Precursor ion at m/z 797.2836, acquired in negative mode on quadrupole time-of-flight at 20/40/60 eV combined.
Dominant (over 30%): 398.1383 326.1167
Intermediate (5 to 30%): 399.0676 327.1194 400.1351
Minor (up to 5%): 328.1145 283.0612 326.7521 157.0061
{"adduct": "[2M-H]-", "formula": "C19H26ClNO6", "smiles": "c1c(C(=O)N(CCC(=O)O)C2CCOCC2)cc(Cl)c(OC(C)C)c1OC"}
